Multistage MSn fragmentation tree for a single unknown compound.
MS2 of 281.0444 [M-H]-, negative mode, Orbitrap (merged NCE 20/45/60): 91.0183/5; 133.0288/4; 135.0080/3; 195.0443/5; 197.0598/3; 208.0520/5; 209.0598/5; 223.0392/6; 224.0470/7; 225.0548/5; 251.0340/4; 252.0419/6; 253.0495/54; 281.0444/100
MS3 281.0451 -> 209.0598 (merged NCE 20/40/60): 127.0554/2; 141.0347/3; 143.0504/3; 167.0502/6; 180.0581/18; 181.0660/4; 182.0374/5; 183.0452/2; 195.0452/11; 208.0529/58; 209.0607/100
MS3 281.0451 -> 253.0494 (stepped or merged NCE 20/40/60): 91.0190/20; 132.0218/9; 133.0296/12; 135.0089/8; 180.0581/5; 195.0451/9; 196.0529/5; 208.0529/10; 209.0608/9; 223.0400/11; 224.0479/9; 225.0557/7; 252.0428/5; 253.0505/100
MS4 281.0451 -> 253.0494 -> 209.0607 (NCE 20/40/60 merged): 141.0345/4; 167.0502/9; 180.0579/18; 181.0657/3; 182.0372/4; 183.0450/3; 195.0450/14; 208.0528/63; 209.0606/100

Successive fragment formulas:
C16H9O5- -(C2O3)-> C14H9O2-
C16H9O5- -(CO)-> C15H9O4- -(CO2)-> C14H9O2-
formula	C16H10O5
class	Isoflavonoids
np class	Shikimates and Phenylpropanoids / Isoflavonoids
smiles	c1cc2c(cc1-c1coc3cc(O)ccc3c1=O)OCO2
name	Pseudobaptigenin
